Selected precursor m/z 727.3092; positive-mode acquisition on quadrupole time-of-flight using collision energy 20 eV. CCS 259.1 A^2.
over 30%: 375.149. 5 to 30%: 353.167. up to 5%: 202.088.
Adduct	[2M+Na]+
Formula	C21H21FN2O2
Rdbe	12
